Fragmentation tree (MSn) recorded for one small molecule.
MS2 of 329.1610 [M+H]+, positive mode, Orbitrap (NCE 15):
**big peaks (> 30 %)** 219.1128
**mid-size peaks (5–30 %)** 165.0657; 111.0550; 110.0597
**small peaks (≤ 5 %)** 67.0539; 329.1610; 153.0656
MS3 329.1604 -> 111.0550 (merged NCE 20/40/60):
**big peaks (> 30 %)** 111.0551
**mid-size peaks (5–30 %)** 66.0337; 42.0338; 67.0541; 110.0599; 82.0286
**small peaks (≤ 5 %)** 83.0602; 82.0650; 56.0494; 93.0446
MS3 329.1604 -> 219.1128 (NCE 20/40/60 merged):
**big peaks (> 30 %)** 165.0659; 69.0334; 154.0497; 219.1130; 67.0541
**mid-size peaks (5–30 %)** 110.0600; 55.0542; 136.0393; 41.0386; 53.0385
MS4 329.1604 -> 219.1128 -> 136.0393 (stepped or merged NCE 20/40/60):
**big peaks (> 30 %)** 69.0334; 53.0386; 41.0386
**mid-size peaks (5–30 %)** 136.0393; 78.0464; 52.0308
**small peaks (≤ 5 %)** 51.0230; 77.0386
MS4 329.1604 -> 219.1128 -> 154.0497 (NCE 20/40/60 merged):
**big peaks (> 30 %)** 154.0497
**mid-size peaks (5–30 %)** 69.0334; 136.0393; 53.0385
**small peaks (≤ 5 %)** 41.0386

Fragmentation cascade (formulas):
C17H21N4O3+ -(C12H14N2O2)-> C5H7N2O+
C17H21N4O3+ -(C5H6N2O)-> C12H15N2O2+ -(C5H9N)-> C7H6NO2+
Assigned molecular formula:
C17H20N4O3
SMILES:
Cc1ccc(OC2CCN(C(=O)c3cc(C4CC4)on3)CC2)nn1
